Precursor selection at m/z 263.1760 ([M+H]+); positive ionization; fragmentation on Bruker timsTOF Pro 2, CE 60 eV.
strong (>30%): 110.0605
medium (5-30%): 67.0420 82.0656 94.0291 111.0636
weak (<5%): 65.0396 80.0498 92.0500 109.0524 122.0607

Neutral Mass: 262.1681
Precursor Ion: C15H23N2O2+
Fragments: 110.0605 C6H8NO+; 94.0291 C5H4NO+; 92.0500 C6H6N+; 82.0656 C5H8N+; 80.0498 C5H6N+; 67.0420 C4H5N+
Formula: C15H22N2O2
Rdbe: 6
Groups: amide; pyridine
Smiles: Cc1ccc(OCC(=O)NC2CCCCCC2)cn1
